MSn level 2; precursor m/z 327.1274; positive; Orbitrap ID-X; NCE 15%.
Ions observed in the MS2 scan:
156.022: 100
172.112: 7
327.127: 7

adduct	[M+H]+
candidate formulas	C17H18N4OS (0.0 ppm), C15H20FN2O3P (+1.7 ppm), C9H22N6O3S2 (+2.0 ppm), C12H13F3N8 (-4.3 ppm); 25 CHNOPSFCl formulas within 5 ppm
formula	C17H18N4OS
fragments	172.112 C12H14N+; 156.022 C5H6N3OS+
smiles	Cn1cnnc1SCC(=O)n1c2c(c3ccccc31)CCCC2
